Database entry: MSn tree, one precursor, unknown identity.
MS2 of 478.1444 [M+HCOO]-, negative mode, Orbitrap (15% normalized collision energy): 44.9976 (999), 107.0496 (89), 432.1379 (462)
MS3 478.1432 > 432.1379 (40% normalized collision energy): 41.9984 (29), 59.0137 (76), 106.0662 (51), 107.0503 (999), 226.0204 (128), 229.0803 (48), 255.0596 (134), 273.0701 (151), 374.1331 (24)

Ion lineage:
C25H24N3O5S- -(CH2O2)-> C24H22N3O3S-
1. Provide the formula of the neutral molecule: C24H23N3O3S
2. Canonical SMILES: CCN1C(=O)c2cccnc2Sc2cc(CNC(=O)COc3cccc(C)c3)ccc21
3. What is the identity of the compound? N-[(6-ETHYL-5-OXO-5,6-DIHYDROPYRIDO[2,3-B][1,5]BENZOTHIAZEPIN-9-YL)METHYL]-2-(3-METHYLPHENOXY)ACETAMIDE
